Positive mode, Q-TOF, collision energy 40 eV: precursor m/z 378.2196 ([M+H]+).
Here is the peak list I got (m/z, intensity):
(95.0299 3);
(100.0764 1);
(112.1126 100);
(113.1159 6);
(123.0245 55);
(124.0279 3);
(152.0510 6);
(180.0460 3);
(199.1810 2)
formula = C20H28FN3O3
groups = amide, tertiary amine, benzene ring, piperidine, morpholine, aryl fluoride
smiles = O=C(CNC(=O)c1ccc(F)cc1)N1CCC(CCN2CCOCC2)CC1
name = 4-fluoro-N-(2-{4-[2-(morpholin-4-yl)ethyl]piperidin-1-yl}-2-oxoethyl)benzamide
